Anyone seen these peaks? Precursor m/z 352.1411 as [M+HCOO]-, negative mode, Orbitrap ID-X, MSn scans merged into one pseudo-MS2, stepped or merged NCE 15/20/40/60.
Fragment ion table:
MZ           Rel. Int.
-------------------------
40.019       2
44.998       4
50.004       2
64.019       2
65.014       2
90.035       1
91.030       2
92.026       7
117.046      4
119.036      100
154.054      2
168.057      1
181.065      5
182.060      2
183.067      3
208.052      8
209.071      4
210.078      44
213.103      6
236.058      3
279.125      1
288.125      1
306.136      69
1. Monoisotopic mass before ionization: 307.1433
2. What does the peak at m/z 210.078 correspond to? C11H8N5-
3. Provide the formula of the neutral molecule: C17H17N5O
4. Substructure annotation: amide; benzene ring
5. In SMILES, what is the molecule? C1CCCC1C(=O)Nc1cccc(-c2ccc3nncn3n2)c1
